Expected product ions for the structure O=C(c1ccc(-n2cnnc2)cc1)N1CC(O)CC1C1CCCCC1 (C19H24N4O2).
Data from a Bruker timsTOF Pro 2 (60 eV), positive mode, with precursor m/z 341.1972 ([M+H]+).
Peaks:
**>30%** 145.064
**5-30%** 189.078,231.088
**<5%** 213.077,104.026,174.067,175.074,159.080,341.197,76.031,118.054,91.042,201.078
